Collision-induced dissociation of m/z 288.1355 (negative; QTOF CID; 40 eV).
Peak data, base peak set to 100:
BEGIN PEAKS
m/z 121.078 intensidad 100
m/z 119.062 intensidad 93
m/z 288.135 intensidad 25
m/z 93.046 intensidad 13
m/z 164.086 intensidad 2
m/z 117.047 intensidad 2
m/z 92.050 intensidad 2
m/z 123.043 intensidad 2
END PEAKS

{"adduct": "[M-H]-", "formula": "C15H19N3O3", "smiles": "O=C(NC1CC(C(=O)O)C2CC12)c1cc2n(n1)CCCC2"}
